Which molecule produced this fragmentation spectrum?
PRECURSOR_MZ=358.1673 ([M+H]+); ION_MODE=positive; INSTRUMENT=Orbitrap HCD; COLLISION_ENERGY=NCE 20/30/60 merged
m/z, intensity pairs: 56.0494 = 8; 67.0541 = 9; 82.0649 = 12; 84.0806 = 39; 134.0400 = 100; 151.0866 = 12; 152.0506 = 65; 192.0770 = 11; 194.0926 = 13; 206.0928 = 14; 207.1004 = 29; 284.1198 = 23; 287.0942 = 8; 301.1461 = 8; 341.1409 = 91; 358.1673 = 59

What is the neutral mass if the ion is [M+H]+? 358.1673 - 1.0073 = 357.1600 Da.
Mass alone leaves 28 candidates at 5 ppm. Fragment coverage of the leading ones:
C11H28N5O4PS +0.2 ppm, 89%
C18H20FN5O2 -0.2 ppm, 100%
C12H28ClN5O3S -0.3 ppm, 89%
C17H27NO5S -2.7 ppm, 77%
C13H23N7O3S +4.8 ppm, 78%
Taking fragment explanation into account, C18H20FN5O2 ranks highest (-0.2 ppm; RDBE 11).
Breaking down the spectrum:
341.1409 C18H18FN4O2+, loss of ammonia (H3N)
284.1198 C16H15FN3O+, loss of C2H6N2O
207.1004 C10H13N3O2+, loss of C8H8FN2
206.0928 C10H12N3O2+, loss of C8H9FN2
194.0926 C9H12N3O2+, loss of C9H9FN2
134.0400 C8H5FN+, loss of C10H16N4O2
84.0806 C5H10N+, loss of C13H11FN4O2; tetrahydropyridinium (piperidine type)
Which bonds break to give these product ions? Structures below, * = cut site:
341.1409 *C1CCCN(c2cc(=O)n(C)c(=O)n2Cc2cc(F)ccc2C#N)C1
207.1004 *C1CCCN(c2cc(=O)n(C)c(=O)n2*)C1
206.0928 *C1CCCN(c2cc(=O)n(C)c(=O)n2*)C1
134.0400 *Cc1cc(F)ccc1C#N
Top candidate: Trelagliptin, C18H20FN5O2, SMILES Cn1c(=O)cc(N2CCCC(N)C2)n(Cc2cc(F)ccc2C#N)c1=O
